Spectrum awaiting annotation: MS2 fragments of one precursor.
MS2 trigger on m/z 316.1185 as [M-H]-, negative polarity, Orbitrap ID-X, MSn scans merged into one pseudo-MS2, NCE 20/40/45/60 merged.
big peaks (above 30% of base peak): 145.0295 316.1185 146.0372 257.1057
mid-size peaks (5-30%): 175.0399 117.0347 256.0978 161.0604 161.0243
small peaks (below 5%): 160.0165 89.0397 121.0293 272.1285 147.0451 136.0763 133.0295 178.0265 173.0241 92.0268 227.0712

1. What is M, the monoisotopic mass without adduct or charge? 317.1263
2. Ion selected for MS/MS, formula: C17H18NO5-
3. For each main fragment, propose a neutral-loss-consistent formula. 257.1057 C15H15NO3-, 175.0399 C10H7O3-, 146.0372 C9H6O2-, 145.0295 C9H5O2-, 117.0347 C8H5O-
4. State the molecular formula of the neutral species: C17H19NO5
5. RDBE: 9
6. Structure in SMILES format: COc1ccc2c(c1)C=C(C(=O)N1CCC(C(=O)O)CC1)CO2
